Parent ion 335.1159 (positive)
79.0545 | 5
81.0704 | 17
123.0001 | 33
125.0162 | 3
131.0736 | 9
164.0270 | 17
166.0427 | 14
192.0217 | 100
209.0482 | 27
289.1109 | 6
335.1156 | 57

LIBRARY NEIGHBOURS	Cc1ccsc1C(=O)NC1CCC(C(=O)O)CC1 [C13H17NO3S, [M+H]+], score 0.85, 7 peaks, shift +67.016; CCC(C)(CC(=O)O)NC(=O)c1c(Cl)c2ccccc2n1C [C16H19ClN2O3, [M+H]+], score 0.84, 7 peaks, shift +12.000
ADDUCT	[M+H]+
CANDIDATE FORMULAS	C17H19ClN2O3 (+0.6 ppm), C11H21ClF2N2O5 (-6.2 ppm), C15H16ClFN6 (-6.8 ppm), C9H20ClFN4O6 (+9.2 ppm), C13H14F4N4O2 (+10.0 ppm); 79 CHNOPSFCl formulas within 10 ppm
FORMULA	C17H19ClN2O3
FRAGMENTS	209.0482 C10H10ClN2O+, 192.0217 C10H7ClNO+, 166.0427 C9H9ClN+, 164.0270 C9H7ClN+, 81.0704 C6H9+
NAME	4-(3-chloro-1-methyl-1H-indole-2-amido)cyclohexane-1-carboxylic acid
SMILES	Cn1c(C(=O)NC2CCC(C(=O)O)CC2)c(Cl)c2ccccc21
INSTRUMENT	Bruker timsTOF Pro 2
COLLISION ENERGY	stepped 20/40/60 eV
CCS	180.0
